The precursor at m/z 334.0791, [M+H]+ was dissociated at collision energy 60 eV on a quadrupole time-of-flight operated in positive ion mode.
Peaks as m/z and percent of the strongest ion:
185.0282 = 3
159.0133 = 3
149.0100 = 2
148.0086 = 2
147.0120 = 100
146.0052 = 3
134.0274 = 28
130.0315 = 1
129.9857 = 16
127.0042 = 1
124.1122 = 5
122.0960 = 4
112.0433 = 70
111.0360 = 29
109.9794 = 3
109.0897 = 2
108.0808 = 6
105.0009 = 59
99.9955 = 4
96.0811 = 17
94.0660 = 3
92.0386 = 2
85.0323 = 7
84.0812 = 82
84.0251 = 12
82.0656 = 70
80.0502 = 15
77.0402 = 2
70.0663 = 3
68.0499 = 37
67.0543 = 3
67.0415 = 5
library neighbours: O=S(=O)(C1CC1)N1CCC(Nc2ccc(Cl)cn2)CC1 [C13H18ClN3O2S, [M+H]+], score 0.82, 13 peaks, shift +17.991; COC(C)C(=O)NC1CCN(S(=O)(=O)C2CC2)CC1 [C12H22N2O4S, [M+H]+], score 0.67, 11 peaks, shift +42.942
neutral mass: 333.0714
formula: C13H17ClFN3O2S
precursor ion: C13H18ClFN3O2S+
fragments: 147.0120 C5H5ClFN2+; 105.0009 C3H5O2S+; 84.0812 C5H10N+; 82.0656 C5H8N+; 68.0499 C4H6N+
diagnostic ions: 84.0812 = tetrahydropyridinium (piperidine type)
smiles: C1CC1S(=O)(=O)N1CCC(Nc2ncc(Cl)cc2F)CC1
